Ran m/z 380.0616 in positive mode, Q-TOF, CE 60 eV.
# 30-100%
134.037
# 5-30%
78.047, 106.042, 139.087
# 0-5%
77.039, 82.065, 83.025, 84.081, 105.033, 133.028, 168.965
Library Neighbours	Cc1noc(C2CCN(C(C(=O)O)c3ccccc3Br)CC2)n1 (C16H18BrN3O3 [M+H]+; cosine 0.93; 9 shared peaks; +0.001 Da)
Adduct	[M+H]+
Formula	C16H18BrN3O3
Precursor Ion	C16H19BrN3O3+
Fragments	168.965 C7H6Br+, 139.087 C7H11N2O+, 134.037 C6H4N3O+, 78.047 C6H6+, 77.039 C6H5+
Smiles	Cc1noc(C2CCCN(C(C(=O)O)c3ccccc3Br)C2)n1
